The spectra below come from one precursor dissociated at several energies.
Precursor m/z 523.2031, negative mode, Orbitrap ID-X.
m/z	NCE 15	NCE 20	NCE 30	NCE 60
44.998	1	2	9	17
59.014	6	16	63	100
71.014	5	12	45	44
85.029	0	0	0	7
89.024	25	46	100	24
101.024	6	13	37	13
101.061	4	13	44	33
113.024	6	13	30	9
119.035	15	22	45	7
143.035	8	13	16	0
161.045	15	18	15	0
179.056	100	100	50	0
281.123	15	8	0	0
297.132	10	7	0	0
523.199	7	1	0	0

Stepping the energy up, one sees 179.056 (C6H11O6-) lose its lead to 59.014 (C2H3O2-).
Determine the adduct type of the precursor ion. [M+HCOO]-. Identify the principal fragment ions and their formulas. 179.056 C6H11O6-, 161.045 C6H9O5-, 143.035 C6H7O4-, 119.035 C4H7O4-, 113.024 C5H5O3-, 101.061 C5H9O2-, 101.024 C4H5O3-, 89.024 C3H5O3-. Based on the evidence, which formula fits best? C21H34O12. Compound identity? Kanokoside B. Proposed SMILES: CC(C)CC(=O)OC1OC=C(COC2OC(CO)C(O)C(O)C2O)C2CC(O)C(O)(CO)C12. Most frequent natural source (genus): Viburnum.
